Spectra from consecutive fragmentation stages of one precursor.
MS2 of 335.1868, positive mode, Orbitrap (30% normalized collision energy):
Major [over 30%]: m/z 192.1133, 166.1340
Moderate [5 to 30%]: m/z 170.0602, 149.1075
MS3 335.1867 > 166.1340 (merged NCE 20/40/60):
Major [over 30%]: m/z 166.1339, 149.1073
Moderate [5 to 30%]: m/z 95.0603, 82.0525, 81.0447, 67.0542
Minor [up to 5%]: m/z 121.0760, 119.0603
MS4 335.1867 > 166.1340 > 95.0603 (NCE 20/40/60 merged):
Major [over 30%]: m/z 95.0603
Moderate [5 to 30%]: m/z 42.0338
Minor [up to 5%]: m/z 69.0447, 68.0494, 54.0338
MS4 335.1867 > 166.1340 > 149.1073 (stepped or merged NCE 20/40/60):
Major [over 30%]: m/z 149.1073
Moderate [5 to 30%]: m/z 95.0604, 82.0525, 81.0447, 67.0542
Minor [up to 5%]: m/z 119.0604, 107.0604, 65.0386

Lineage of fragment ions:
C20H23N4O+ -(C11H7NO)-> C9H16N3+ -(C4H9N)-> C5H7N2+
C20H23N4O+ -(C11H7NO)-> C9H16N3+ -(H3N)-> C9H13N2+
1. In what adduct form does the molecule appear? [M+H]+
2. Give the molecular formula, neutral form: C20H22N4O
3. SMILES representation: O=C(c1ccc(-c2ccccc2)[nH]1)N1CCC(Cc2ncc[nH]2)CC1
